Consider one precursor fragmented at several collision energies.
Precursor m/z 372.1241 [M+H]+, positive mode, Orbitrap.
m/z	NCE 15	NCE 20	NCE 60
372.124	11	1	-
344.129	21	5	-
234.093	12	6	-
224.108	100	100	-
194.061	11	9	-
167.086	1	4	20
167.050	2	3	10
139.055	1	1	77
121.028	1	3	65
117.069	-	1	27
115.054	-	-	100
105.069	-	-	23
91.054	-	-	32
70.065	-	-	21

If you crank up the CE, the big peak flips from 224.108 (C12H15FNO2+) to 115.054 (C9H7+).
Fragments	344.129 C19H19FNO4+; 234.093 C13H13FNO2+; 224.108 C12H15FNO2+; 194.061 C10H9FNO2+; 167.050 C9H8FO2+; 139.055 C8H8FO+; 121.028 C7H5O2+; 117.069 C9H9+
Formula	C20H18FNO5
Smiles	CCC1Oc2ccccc2C(=O)N(CC(=O)c2cc(F)ccc2OC)C1=O
